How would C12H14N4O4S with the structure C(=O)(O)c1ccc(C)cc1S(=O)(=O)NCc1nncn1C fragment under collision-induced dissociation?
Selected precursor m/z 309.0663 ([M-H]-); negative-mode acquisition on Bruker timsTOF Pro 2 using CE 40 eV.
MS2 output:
- above 30% of base peak: 155.018 [C7H7O2S-]	265.077 [C11H13N4O2S-]
- 5-30%: 170.030 [C7H8NO2S-]
- below 5%: 91.055 [C7H7-]	107.051 [C7H7O-]
Ion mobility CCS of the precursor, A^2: 235.0
